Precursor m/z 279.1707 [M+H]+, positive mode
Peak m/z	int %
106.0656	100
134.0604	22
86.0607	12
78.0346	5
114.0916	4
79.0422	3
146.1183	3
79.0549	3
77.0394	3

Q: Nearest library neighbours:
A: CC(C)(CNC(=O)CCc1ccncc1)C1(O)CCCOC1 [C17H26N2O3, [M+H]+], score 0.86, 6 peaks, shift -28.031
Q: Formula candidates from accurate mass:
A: C8H22N8OS (-1.1 ppm), C15H22N2O3 (+1.4 ppm), C13H24F2N2S (+2.1 ppm), C12H23FN2O4 (-2.7 ppm), C15H22F4 (-8.4 ppm); 12 CHNOPSFCl formulas within 10 ppm
Q: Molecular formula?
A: C15H22N2O3
Q: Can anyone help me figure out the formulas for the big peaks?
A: 134.0604 C8H8NO+; 114.0916 C6H12NO+; 106.0656 C7H8N+; 86.0607 C4H8NO+; 78.0346 C5H4N+
Q: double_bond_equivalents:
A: 6
Q: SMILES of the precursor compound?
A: COCCC1COCCN1C(=O)C(C)c1cccnc1
Q: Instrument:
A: Bruker timsTOF Pro 2
Q: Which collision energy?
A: 40 eV
Q: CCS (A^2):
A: 167.9
